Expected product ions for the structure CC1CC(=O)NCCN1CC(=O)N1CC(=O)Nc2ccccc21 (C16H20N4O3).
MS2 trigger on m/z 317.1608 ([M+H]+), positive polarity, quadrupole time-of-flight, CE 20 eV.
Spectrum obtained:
+++ above 30% of base peak: [141.1032 [C7H13N2O+], 275.1511 [C14H19N4O2+], 317.1619 [C16H21N4O3+]]
++ 5-30%: [86.0610 [C4H8NO+], 99.0925 [C5H11N2+], 112.0767 [C6H10NO+], 169.0983 [C8H13N2O2+], 232.1089 [C12H14N3O2+], 274.1194 [C14H16N3O3+], 300.1370 [C16H18N3O3+]]
+ below 5%: [127.0878 [C6H11N2O+], 299.1515 [C16H19N4O2+]]
